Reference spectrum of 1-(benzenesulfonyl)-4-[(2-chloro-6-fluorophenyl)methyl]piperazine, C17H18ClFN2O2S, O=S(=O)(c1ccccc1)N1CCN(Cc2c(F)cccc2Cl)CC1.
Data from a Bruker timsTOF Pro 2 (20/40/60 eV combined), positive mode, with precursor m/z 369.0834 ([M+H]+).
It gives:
strong (>30%): 143.0061 [C7H5ClF+] 186.0487 [C9H10ClFN+] 369.0838 [C17H19ClFN2O2S+]
medium (5-30%): 193.1140 [C11H14FN2+]
weak (<5%): 83.0612 [C4H7N2+] 107.0298 [C7H4F+] 228.0829
Collision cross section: 178.2
